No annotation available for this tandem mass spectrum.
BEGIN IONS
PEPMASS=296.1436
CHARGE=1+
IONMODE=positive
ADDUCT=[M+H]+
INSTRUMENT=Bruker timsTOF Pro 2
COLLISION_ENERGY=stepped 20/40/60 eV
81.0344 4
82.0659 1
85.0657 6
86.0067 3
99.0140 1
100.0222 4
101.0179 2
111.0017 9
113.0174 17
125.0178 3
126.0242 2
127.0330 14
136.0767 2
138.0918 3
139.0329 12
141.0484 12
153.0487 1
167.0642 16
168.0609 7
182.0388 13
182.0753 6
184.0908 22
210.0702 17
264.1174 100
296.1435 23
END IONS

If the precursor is [M+H]+, then M = 296.1436 - 1.0073 = 295.1363 Da.
Formula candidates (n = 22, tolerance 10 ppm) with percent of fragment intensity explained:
C14H21N3O2S +3.0 ppm, 99%
C13H23ClFNO3 +4.3 ppm, 89%
C12H23FNO4P +4.9 ppm, 92%
C11H19F2N3O4 +6.6 ppm, 75%
For C14H21N3O2S, m/z 168.0609 corresponds to C7H10N3S+; C12H23FNO4P offers no such fragment.
Fragment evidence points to C14H21N3O2S; deviation +3.0 ppm, 6 rings plus double bonds.
Interpretation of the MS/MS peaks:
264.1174 C13H18N3OS+, loss of methanol (CH4O)
210.0702 C9H12N3OS+, loss of C5H10O
184.0908 C8H14N3S+, loss of C6H8O2
182.0388 C7H8N3OS+, loss of C7H14O
167.0642 C8H11N2S+, loss of C6H11NO2
127.0330 C5H7N2S+, loss of C9H15NO2
113.0174 C4H5N2S+, loss of C10H17NO2
Give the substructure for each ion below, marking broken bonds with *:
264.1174 *C(C(=O)N1CCCN(c2nccs2)CC1)C1CC1
210.0702 *C(=O)N1CCCN(c2nccs2)CC1
184.0908 *N1CCCN(c2nccs2)CC1
167.0642 *CCCN(CC*)c1nccs1
Record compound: 2-cyclopropyl-2-methoxy-1-[4-(1,3-thiazol-2-yl)-1,4-diazepan-1-yl]ethan-1-one [C14H21N3O2S] COC(C(=O)N1CCCN(c2nccs2)CC1)C1CC1
